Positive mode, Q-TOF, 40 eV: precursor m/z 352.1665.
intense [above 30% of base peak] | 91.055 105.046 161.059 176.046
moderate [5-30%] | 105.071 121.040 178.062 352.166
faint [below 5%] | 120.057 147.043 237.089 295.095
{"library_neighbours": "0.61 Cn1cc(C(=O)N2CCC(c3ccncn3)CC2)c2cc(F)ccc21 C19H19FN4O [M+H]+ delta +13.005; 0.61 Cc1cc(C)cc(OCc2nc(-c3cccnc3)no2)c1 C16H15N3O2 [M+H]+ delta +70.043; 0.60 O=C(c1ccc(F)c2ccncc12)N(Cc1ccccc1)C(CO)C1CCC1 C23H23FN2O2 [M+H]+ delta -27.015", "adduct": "[M+H]+", "formula": "C20H21N3O3", "fragments": "176.046 C8H6N3O2+; 161.059 C10H9O2+; 91.055 C7H7+", "smiles": "CC(CC)C(C(=O)OCc1nc(-c2cccnc2)no1)c1ccccc1"}
